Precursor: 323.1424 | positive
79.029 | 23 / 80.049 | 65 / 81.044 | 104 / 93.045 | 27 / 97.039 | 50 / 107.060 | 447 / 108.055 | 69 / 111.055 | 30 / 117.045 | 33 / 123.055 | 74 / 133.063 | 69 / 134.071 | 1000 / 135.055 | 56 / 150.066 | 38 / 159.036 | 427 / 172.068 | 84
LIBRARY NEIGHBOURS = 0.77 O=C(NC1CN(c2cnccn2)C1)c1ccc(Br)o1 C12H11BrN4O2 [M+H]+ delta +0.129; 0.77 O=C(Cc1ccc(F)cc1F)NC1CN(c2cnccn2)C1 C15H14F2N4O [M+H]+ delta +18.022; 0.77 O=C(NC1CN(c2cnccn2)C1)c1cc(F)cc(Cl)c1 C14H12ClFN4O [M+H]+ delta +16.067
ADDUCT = [M+H]+
FORMULA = C14H16F2N6O
FRAGMENTS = 172.068 C7H8F2N3+; 159.036 C6H5F2N2O+; 134.071 C7H8N3+; 107.060 C6H7N2+; 81.044 C4H5N2+
SMILES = CN(C(=O)c1cn(C)nc1C(F)F)C1CN(c2cnccn2)C1
INSTRUMENT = Orbitrap ID-X
COLLISION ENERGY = 60% (normalized)
